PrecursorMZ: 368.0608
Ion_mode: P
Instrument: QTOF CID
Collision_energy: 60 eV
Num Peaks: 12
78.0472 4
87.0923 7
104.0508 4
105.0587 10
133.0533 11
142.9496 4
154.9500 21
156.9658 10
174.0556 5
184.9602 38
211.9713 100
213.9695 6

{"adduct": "[M+H]+", "neutral_mass": "367.0532", "formula": "C15H18BrN3O3", "fragments": "211.9713 C8H7BrNO+; 184.9602 C7H6BrO+; 174.0556 C10H8NO2+; 156.9658 C6H6Br+; 154.9500 C6H4Br+; 133.0533 C8H7NO+; 105.0587 C7H7N+; 87.0923 C4H11N2+", "smiles": "C1(N)CCN(C(=O)CCN2C(=O)COc3cc(Br)ccc32)C1"}
